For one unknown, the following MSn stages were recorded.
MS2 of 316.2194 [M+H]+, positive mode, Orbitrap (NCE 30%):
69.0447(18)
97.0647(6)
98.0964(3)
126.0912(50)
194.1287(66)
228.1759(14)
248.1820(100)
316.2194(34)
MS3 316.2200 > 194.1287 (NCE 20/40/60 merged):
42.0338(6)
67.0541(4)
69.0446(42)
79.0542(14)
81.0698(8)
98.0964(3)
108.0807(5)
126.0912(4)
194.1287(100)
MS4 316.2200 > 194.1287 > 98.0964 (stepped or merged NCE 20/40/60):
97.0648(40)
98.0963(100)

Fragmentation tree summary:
C16H28F2N3O+ -(C6H12F2)-> C10H16N3O+ -(C4H4N2O)-> C6H12N+
Chemical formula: C16H27F2N3O
Candidate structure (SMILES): CCC(F)(F)C(C)(C)CNC1CC(Cn2ccnc2)CC1O
